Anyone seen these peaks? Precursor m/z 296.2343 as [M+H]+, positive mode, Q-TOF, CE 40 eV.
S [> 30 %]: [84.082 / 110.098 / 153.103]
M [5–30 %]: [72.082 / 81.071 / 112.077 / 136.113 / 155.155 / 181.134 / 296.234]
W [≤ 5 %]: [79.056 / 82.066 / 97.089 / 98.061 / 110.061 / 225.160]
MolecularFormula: C16H29N3O2. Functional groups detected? alcohol, tertiary amine, urea, piperidine, pyrrolidine. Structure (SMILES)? O=C(NC1CCC(O)CC1)N1CCC(N2CCCC2)CC1.
